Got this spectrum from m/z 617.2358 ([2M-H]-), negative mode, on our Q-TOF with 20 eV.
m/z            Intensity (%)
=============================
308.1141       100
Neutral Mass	309.1212
Formula	C15H19NO6
Fragments	308.1141 C15H18NO6-
Rdbe	7
